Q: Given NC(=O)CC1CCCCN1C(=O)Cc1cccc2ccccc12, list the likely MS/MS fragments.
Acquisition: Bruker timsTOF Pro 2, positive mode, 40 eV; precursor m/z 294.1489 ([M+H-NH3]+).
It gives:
Medium, 5 to 30%: 126.0917
Tall, over 30%: 84.0811,141.0708
CCS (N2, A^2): 164.6
